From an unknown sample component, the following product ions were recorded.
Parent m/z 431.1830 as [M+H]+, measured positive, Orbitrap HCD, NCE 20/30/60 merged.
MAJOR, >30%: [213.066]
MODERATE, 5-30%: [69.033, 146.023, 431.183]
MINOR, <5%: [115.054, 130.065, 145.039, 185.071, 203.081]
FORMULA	C23H22N6O3
GROUPS	amide; aniline nitrogen; benzene ring; pyridine
SMILES	O=C(c1ccc(-c2noc(C3CC3)n2)cc1)N1CCCN(c2nc3ncccc3o2)CC1
NAME	1-[4-(5-CYCLOPROPYL-1,2,4-OXADIAZOL-3-YL)BENZOYL]-4-{[1,3]OXAZOLO[4,5-B]PYRIDIN-2-YL}-1,4-DIAZEPANE
